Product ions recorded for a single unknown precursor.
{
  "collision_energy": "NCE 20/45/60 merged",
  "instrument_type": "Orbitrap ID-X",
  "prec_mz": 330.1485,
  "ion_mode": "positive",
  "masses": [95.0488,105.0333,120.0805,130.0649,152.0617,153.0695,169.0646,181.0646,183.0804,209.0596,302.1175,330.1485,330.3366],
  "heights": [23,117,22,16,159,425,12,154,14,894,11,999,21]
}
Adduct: [M+H]+
Formula: C22H19NO2
Groups: amide, ketone, benzene ring
Smiles: CCc1ccccc1NC(=O)c1ccc(C(=O)c2ccccc2)cc1
